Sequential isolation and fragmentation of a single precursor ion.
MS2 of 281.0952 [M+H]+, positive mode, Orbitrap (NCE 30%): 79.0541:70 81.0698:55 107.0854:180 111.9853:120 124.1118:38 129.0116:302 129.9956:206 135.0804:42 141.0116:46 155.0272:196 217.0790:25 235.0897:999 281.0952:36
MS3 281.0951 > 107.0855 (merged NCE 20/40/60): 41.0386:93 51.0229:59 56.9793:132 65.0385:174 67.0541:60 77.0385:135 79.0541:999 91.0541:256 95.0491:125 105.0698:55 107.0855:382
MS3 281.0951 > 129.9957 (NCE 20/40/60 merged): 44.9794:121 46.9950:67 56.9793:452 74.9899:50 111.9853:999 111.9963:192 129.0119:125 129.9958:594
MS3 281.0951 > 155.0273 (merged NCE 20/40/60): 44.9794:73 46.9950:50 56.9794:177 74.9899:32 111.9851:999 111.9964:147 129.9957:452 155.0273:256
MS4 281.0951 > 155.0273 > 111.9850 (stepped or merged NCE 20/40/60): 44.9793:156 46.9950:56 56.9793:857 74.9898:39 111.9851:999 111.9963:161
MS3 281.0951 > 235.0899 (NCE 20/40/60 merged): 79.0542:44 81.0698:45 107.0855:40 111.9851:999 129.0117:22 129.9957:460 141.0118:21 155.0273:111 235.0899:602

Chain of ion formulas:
C13H17N2O3S+ -(C5H6N2O3S)-> C8H11+
C13H17N2O3S+ -(C7H10O2)-> C6H7N2OS+ -(C2H5N)-> C4H2NOS+
C13H17N2O3S+ -(CH2O2)-> C12H15N2OS+
Molecular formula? C13H16N2O3S. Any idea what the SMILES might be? O=C(O)C1CC2CCCCC2N1C(=O)c1cscn1.
